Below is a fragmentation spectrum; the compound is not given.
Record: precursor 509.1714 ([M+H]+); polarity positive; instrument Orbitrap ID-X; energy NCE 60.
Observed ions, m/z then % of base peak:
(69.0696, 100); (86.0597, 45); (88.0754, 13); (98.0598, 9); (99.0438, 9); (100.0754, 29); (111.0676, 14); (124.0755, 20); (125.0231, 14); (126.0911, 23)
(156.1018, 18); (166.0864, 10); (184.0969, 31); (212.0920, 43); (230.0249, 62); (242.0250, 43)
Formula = C25H27F3N2O4S
Smiles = O=c1cc(CN2CCOCC2)occ1OCCCCCSc1ccnc2cc(C(F)(F)F)ccc12
